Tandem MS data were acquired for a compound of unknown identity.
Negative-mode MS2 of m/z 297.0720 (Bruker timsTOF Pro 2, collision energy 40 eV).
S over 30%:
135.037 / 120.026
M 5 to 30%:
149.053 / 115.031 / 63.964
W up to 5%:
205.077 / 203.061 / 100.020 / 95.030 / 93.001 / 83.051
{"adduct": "[M-H]-", "formula": "C13H15FN2O3S", "smiles": "N#Cc1c(F)cccc1NCC1(O)CCS(=O)(=O)CC1"}
